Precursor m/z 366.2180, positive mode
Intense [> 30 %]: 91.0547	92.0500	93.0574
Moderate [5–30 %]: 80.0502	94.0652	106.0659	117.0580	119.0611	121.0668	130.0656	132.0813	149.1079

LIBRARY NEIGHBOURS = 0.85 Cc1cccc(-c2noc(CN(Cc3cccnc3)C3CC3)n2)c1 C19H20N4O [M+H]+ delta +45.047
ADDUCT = [M+H]+
FORMULA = C22H27N3O2
SMILES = COc1ccccc1C1(CNC(=O)N(Cc2cccnc2)C2CC2)CCC1
INSTRUMENT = Bruker timsTOF Pro 2
COLLISION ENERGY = 60 eV
CCS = 184.1
